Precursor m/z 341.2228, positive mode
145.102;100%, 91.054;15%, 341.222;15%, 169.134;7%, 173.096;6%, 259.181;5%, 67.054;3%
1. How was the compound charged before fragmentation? [M+H]+
2. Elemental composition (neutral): C21H28N2O2
3. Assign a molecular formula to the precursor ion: C21H29N2O2+
4. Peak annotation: 169.134 C9H17N2O+; 145.102 C11H13+; 91.054 C7H7+
5. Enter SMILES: O=C(C1CCC1)N1CCN(C(=O)C2(Cc3ccccc3)CCC2)CC1
6. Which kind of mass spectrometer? Bruker timsTOF Pro 2
7. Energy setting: 20 eV
8. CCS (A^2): 184.5
